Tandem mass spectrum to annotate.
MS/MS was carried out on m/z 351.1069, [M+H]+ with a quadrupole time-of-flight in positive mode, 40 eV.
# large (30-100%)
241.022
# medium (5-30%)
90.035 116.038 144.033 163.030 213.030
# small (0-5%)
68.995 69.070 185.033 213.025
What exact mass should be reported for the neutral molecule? 350.0991. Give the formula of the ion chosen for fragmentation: C16H14F3N4O2+. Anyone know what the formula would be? C16H13F3N4O2. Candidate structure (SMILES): FC(F)(F)c1nc(-c2ccc(-c3nc(C4CCCC4)no3)cc2)no1.
